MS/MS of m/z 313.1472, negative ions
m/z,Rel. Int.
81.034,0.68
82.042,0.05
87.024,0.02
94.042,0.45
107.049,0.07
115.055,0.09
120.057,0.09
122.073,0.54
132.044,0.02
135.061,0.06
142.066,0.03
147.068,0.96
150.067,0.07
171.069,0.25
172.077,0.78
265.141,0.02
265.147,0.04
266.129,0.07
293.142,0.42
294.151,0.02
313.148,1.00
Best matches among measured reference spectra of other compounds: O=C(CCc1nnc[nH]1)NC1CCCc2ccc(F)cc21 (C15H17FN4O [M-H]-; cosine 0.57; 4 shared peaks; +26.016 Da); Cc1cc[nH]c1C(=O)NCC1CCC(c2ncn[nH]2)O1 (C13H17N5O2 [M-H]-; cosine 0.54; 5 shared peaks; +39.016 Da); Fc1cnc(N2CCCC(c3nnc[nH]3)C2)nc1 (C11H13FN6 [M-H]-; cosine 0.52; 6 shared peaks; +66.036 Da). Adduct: [M-H]-. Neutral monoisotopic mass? 314.1543. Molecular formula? C17H19FN4O. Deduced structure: O=C(NCc1ccc(C2CC2)cc1F)C1CCc2nncn2C1. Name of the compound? N-[(4-cyclopropyl-2-fluorophenyl)methyl]-5H,6H,7H,8H-[1,2,4]triazolo[4,3-a]pyridine-6-carboxamide. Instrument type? Bruker timsTOF Pro 2. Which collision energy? stepped 20/40/60 eV. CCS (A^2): 183.8.
